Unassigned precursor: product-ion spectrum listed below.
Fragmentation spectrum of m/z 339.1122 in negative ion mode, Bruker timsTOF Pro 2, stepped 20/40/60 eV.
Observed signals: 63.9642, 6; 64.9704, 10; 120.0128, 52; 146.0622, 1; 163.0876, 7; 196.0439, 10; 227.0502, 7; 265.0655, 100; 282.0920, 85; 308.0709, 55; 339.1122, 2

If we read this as [M-H]-, the neutral should be 339.1122 + 1.0073 = 340.1195 Da.
Formula: C14H20N4O4S, -3.1 ppm, RDBE 7 (one of 71 candidates at 10 ppm).
Diagnostic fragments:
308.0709 C13H14N3O4S-, loss of methylamine (CH5N)
282.0920 C12H16N3O3S-, loss of C2H3NO
265.0655 C12H13N2O3S-, loss of C2H6N2O
196.0439 C9H10NO2S-, loss of C5H9N3O2
120.0128 C3H6NO2S-, loss of C11H13N3O2
Product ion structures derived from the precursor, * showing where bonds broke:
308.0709 *C(=O)NCCNC(=O)c1cccc(S(=O)(=O)NCC=C)c1
282.0920 *NCCNC(=O)c1cccc(S(=O)(=O)NCC=C)c1
265.0655 *CCNC(=O)c1cccc(S(=O)(=O)NCC=C)c1
196.0439 *c1cccc(S(=O)(=O)NCC=C)c1
In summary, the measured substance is C=CCNS(=O)(=O)c1cccc(C(=O)NCCNC(=O)NC)c1, of composition C14H20N4O4S.
